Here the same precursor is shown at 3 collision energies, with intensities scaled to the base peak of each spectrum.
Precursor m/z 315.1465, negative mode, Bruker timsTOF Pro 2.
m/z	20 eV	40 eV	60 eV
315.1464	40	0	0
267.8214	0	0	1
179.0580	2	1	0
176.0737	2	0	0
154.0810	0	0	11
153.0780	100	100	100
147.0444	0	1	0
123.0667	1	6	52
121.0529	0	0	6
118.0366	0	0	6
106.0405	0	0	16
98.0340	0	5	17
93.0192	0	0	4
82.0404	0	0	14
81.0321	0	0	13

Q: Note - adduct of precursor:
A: [M-H]-
Q: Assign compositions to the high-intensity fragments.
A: 153.0780 C6H9N4O-; 123.0667 C5H7N4-; 106.0405 C5H4N3-; 98.0340 C3H4N3O-; 82.0404 C3H4N3-
Q: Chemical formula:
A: C16H20N4O3
Q: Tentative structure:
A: COc1ccc(C)cc1CC(=O)NC1CCOC1c1ncn[nH]1
